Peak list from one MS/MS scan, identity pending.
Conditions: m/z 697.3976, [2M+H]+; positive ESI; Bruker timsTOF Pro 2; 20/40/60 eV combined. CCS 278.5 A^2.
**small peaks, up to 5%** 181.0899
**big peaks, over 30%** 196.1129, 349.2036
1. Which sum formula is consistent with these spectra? C21H24N4O
2. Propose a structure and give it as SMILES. CCN(C(=O)c1cn(C)cn1)C(c1cccnc1)c1cc(C)cc(C)c1
